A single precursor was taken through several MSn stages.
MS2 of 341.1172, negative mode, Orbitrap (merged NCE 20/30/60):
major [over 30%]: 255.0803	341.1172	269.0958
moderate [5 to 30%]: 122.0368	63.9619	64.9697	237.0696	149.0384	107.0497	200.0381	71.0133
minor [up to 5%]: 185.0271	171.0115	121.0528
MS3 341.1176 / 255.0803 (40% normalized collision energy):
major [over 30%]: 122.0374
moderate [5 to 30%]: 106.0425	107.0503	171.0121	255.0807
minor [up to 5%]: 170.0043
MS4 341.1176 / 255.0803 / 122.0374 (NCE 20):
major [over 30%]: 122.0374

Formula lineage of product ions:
C15H21N2O5S-, minus C4H6O2 gives C11H15N2O3S-
{"adduct": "[M-H]-", "formula": "C15H22N2O5S", "smiles": "COc1ccc(C)cc1S(=O)(=O)N1CCN(CCC(=O)O)CC1"}
